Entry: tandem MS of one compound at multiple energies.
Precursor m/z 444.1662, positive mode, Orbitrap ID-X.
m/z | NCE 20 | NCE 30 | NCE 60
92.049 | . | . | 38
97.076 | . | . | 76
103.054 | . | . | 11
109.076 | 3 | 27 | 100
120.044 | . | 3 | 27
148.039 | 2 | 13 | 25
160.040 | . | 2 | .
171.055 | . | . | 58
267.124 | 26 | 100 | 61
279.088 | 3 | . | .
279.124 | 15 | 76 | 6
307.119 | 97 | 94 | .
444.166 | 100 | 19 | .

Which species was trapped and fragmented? [M+H]+. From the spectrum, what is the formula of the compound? C24H21N5O4. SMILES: Cc1cc(C)n(-c2nc(-c3ccccc3)cc(=O)n2CC(=O)Nc2ccc3c(c2)OCO3)n1.
